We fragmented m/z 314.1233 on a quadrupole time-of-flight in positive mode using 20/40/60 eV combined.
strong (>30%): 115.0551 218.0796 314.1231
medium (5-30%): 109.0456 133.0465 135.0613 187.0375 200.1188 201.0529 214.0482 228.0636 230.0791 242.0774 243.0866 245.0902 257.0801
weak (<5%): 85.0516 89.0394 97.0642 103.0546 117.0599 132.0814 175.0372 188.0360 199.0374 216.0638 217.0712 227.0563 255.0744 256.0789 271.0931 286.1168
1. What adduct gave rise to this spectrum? [M+H]+
2. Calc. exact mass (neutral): 313.1150
3. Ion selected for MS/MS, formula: C13H15F3N5O+
4. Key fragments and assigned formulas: 230.0791 C11H11F3NO+, 218.0796 C10H11F3NO+, 201.0529 C10H8F3O+
5. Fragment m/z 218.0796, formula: C10H11F3NO+
6. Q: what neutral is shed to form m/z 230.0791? C2H4N4
7. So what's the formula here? C13H14F3N5O
8. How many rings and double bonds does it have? 8
9. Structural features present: secondary amine; benzene ring; trifluoromethyl
10. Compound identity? N-[(2-methyl-2H-1,2,3,4-tetrazol-5-yl)methyl]-1-[3-(trifluoromethoxy)phenyl]cyclopropan-1-amine
11. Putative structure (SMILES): Cn1nnc(CNC2(c3cccc(OC(F)(F)F)c3)CC2)n1
